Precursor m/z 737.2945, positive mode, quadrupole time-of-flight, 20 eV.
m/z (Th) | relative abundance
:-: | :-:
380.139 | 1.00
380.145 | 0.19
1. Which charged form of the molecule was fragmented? [2M+Na]+
2. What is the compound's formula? C19H23N3O2S
